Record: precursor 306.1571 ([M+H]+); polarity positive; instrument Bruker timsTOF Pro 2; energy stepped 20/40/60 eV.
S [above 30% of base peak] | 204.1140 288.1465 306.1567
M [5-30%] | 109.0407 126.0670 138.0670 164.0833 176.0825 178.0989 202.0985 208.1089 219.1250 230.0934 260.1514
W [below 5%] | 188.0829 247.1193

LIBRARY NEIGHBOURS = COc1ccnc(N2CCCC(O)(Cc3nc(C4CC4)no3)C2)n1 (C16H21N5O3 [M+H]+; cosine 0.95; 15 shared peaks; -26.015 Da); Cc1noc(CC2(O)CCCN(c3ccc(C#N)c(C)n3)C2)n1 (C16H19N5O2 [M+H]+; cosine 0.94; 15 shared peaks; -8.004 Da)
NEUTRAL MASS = 305.1488
CANDIDATE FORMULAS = C14H19N5O3 (+3.4 ppm), C8H21F2N5O5 (-4.1 ppm), C9H19F4N5O2 (+7.7 ppm), C11H23N5O3S (-7.7 ppm); 20 CHNOPSFCl formulas within 10 ppm
FORMULA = C14H19N5O3
PRECURSOR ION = C14H20N5O3+
FRAGMENTS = 288.1465 C14H18N5O2+, 260.1514 C13H18N5O+, 208.1089 C10H14N3O2+, 204.1140 C11H14N3O+, 178.0989 C9H12N3O+, 138.0670 C6H8N3O+, 126.0670 C5H8N3O+, 109.0407 C5H5N2O+
NEUTRAL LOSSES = H2O (water) to 288.1465
SMILES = COc1ccnc(N2CCCC(O)(Cc3nc(C)no3)C2)n1
